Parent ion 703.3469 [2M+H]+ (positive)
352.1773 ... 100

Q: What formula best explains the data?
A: C19H21N5O2
Q: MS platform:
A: Bruker timsTOF Pro 2
Q: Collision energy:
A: 20 eV
Q: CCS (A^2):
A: 253.9
